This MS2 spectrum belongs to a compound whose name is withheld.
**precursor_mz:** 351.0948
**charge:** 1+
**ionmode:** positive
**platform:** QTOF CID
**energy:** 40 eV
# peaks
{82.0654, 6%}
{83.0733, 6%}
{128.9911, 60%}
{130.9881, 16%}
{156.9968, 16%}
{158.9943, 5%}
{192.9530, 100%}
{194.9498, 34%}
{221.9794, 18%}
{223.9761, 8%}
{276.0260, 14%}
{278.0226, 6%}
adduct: [M+H]+
formula: C14H20ClFN2O3S
smiles: C1CN(S(=O)(=O)c2ccc(F)c(Cl)c2)CCC1N(C)CCO
